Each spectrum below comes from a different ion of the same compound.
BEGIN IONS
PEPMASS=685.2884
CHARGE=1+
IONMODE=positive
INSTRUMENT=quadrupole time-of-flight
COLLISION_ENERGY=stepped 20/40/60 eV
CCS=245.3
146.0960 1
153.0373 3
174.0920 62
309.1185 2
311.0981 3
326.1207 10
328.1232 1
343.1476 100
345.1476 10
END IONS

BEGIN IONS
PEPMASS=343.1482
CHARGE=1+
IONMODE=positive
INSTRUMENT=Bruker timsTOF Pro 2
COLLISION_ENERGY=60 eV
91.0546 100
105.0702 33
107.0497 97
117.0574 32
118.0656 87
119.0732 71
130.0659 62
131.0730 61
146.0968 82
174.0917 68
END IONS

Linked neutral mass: 342.1406 from 685.2884 as [2M+H]+, 342.1409 from 343.1482 as [M+H]+
Formula: C19H22N2O2S
Fragments: from the [M+H]+ precursor, 174.0917 C11H12NO+, 146.0968 C10H12N+, 119.0732 C8H9N+, 118.0656 C8H8N+, 91.0546 C7H7+
Smiles: CS(=O)c1ccc(CNCc2cccc(N3CCCC3=O)c2)cc1
